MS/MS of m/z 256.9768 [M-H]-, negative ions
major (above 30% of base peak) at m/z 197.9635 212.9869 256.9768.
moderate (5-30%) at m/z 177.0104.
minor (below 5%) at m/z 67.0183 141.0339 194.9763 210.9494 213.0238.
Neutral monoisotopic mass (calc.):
257.9850
State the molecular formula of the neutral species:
C11H8Cl2O3
SMILES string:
c1cc(Cl)c(Cl)cc1C(=O)C1CC1C(=O)O
MS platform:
Orbitrap ID-X
Collision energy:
20% (normalized)
